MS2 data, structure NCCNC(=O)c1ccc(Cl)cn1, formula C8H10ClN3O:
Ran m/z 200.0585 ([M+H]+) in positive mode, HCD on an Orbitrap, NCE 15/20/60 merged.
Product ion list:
44.049:4 45.033:15 111.995:3 130.005:47 139.006:34 182.048:17 183.032:100 200.059:6
